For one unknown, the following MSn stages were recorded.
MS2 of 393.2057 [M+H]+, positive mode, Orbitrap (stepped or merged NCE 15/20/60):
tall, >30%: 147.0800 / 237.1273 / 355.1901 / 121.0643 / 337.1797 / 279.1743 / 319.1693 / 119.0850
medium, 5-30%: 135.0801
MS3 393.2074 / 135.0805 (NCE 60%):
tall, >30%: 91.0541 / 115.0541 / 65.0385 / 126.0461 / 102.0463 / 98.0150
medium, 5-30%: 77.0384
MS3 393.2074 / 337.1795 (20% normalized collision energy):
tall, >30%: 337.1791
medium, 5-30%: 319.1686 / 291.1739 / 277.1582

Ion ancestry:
C22H30FO5+, minus C13H19FO4 gives C9H11O+
C22H30FO5+, minus FH5O2 gives C22H25O3+
What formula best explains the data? C22H29FO5
Can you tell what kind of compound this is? Lipids and lipid-like molecules > Steroids and steroid derivatives > Hydroxysteroids
Any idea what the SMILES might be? CC1CC2C3CCC4=CC(=O)C=CC4(C)C3(F)C(O)CC2(C)C1(O)C(=O)CO
